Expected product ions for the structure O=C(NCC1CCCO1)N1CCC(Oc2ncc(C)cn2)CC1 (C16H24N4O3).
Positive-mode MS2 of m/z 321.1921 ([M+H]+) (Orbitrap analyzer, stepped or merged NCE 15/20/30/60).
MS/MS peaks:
tall [>30%]: 84.0804 [C5H10N+] 211.1440 [C11H19N2O2+]
medium [5-30%]: 55.0539 [C4H7+] 56.0492 [C3H6N+] 67.0538 [C5H7+] 110.0596 [C6H8NO+] 111.0549 [C5H7N2O+] 321.1919 [C16H25N4O3+]
